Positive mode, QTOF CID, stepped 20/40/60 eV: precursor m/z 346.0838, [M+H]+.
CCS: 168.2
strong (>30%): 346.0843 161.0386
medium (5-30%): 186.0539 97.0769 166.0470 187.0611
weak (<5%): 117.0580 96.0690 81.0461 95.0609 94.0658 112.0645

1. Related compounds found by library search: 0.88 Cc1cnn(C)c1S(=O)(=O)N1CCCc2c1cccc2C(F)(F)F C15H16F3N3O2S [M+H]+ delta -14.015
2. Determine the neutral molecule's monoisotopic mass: 345.0759
3. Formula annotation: C14H14F3N3O2S
4. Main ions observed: 97.0769 C5H9N2+, 96.0690 C5H8N2+
5. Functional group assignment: aniline nitrogen; sulfonamide; benzene ring; pyrazole; trifluoromethyl
6. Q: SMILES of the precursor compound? Cc1cnn(C)c1S(=O)(=O)N1CCc2c1cccc2C(F)(F)F
